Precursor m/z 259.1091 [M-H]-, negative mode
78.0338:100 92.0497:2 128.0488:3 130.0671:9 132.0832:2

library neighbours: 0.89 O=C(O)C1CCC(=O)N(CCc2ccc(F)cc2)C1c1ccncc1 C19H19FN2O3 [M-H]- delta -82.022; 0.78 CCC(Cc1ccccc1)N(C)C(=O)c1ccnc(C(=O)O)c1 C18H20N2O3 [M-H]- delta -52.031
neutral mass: 260.1161
formula: C14H16N2O3
precursor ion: C14H15N2O3-
fragments: 130.0671 C9H8N-; 128.0488 C9H6N-; 78.0338 C5H4N-
groups: carboxylic acid, lactam, pyridine
smiles: O=C(O)C1CCC(=O)N(C2CC2)C1c1ccncc1
instrument: Bruker timsTOF Pro 2
collision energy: 60 eV
ccs: 176.0
